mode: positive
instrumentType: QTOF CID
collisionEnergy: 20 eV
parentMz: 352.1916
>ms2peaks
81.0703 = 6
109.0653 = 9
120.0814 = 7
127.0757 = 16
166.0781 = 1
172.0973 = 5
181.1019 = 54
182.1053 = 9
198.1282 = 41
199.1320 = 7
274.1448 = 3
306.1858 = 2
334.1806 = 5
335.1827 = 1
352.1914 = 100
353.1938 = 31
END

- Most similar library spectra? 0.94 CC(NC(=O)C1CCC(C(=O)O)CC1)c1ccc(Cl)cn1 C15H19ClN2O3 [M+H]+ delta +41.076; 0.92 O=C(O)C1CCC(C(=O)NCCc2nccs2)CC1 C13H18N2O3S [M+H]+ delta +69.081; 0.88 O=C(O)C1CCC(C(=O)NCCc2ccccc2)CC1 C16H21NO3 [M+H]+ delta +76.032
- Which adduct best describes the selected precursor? [M+H]+
- Molecular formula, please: C22H25NO3
- Which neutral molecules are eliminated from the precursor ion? H2O (water) to 334.1806
- Structure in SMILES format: O=C(O)C1CCC(C(=O)NCC(c2ccccc2)c2ccccc2)CC1
